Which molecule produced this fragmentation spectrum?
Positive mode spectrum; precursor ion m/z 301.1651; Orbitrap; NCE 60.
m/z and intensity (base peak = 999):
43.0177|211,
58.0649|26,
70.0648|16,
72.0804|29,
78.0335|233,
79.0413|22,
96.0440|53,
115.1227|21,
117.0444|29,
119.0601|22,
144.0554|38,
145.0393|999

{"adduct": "[M+H]+", "formula": "C16H20N4O2", "smiles": "Cc1onc(-c2cccnc2)c1C(=O)N1CCCN(C)CC1"}
